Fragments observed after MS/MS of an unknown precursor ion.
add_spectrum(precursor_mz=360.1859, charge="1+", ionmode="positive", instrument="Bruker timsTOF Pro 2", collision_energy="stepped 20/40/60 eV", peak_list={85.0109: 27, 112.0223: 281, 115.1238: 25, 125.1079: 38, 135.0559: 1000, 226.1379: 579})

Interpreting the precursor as [M+H]+ gives M = 360.1859 - 1.0073, i.e. 359.1786 Da.
Taking C18H25N5OS from the 49 candidates at 10 ppm (+1.8 ppm error, RDBE 9).
Top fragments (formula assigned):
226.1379 C11H20N3S+, loss of C7H6N2O
135.0559 C7H7N2O+, loss of C11H19N3S
125.1079 C7H13N2+, loss of C11H13N3OS
112.0223 C5H6NS+, loss of C13H20N4O
Explained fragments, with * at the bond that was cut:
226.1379 *N1CCC(CN(C)Cc2scnc2C)C1
135.0559 *C(=O)Nc1ccnc(C)c1
125.1079 *CN(C)CC1CCN(*)C1
112.0223 *Cc1scnc1C
Output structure Cc1cc(NC(=O)N2CCC(CN(C)Cc3scnc3C)C2)ccn1, formula C18H25N5OS.
